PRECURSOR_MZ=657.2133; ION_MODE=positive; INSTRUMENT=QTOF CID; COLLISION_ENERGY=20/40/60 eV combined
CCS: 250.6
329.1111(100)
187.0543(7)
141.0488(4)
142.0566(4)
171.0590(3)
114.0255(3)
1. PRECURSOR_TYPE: [2M+H]+
2. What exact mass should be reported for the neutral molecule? 328.1028
3. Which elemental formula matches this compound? C13H20N4O2S2
4. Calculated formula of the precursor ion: C26H41N8O4S4+
5. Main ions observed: 171.0590 C7H11N2OS+; 141.0488 C6H9N2S+
6. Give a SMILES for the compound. C(C)Cc1csc(NS(=O)(=O)c2cn(CC(C)C)cn2)n1
